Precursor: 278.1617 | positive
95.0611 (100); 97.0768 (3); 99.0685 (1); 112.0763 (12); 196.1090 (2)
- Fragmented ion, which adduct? [M+H]+
- Formula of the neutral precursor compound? C13H19N5O2
- Key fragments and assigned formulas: 112.0763 C6H10NO+, 97.0768 C5H9N2+, 95.0611 C5H7N2+
- Compute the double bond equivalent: 7
- Functional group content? tertiary amine; morpholine; imidazole
- Tentative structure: Cc1noc(C2C(C)OCCN2Cc2nccn2C)n1
- MS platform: Bruker timsTOF Pro 2
- Collision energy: 40 eV
- CCS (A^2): 161.2
